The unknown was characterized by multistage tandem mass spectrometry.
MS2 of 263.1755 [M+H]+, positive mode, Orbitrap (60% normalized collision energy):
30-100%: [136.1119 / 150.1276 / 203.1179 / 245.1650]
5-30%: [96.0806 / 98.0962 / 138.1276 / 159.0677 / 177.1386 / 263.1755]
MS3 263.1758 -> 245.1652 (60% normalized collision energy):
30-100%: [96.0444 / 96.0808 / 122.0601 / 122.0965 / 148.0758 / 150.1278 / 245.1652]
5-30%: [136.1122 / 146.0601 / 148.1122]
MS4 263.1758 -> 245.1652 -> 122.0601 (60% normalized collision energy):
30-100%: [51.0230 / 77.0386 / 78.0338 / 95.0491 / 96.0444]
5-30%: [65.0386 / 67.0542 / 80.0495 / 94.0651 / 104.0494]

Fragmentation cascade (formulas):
C15H23N2O2+ -(H2O)-> C15H21N2O+ -(C8H13N)-> C7H8NO+
Formula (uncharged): C15H22N2O2
Structure, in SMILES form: O=C1C=CCC2C3CCC[N+]4([O-])CCCC(CN12)C34
Known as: Oxysophocarpine
Exam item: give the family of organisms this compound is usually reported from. Fabaceae
